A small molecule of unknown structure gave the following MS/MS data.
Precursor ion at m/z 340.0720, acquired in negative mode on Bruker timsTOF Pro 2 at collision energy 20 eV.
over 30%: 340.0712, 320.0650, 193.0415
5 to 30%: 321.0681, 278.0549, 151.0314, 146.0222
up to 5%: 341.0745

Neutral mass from [M-H]-: 340.0720 + 1.0073 = 341.0793 Da.
At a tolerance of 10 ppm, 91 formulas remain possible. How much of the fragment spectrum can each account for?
C8H11F4N9S -0.4 ppm, 95%
C10H9F2N9O3 -1.1 ppm, 95%
C15H11F4N3O2 +1.6 ppm, 95%
C12H12F5N3O3 -1.8 ppm, 95%
The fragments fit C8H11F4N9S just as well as C15H11F4N3O2, but the true formula is C15H11F4N3O2 (+1.6 ppm, RDBE 10).
Peak-by-peak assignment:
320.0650 C15H9F3N3O2-, loss of hydrogen fluoride (FH)
278.0549 C13H7F3N3O-, loss of C2H3FO
193.0415 C9H6FN2O2-, loss of C6H4F3N
151.0314 C7H4FN2O-, loss of C8H6F3NO
146.0222 C6H3F3N-, loss of C9H7FN2O2
So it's CC(=O)Nc1ccc(F)c(NC(=O)c2cccnc2C(F)(F)F)c1, which fits C15H11F4N3O2.
